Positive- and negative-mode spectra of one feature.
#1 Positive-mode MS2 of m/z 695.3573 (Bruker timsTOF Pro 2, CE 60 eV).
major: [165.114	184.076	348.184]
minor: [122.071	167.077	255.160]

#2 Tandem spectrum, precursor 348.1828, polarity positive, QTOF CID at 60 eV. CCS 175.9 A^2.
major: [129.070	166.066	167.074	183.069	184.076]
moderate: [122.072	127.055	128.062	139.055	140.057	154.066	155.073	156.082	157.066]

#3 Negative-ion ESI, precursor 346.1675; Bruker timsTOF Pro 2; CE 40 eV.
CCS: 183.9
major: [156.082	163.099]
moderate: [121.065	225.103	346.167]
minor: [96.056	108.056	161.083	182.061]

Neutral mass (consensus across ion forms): 347.1750 from 695.3573 as [2M+H]+; 347.1755 from 348.1828 as [M+H]+; 347.1748 from 346.1675 as [M-H]-
Formula: C20H21N5O
Fragments: from the [M-H]- precursor, 225.103 C14H13N2O-; 182.061 C12H8NO-; 163.099 C8H11N4-; 156.082 C11H10N-
Smiles: O=C(c1c[nH]cc1Cc1ccccc1)N1CCn2c(nnc2C2CC2)C1
